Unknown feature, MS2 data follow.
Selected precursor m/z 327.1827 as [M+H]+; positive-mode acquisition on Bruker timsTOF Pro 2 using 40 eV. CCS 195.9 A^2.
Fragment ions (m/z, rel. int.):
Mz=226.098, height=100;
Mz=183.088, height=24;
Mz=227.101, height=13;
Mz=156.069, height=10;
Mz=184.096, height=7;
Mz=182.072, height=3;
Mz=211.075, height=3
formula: C18H22N4O2
smiles: CC(NC(=O)N1CCOCC1C)c1ccc(-c2cncnc2)cc1
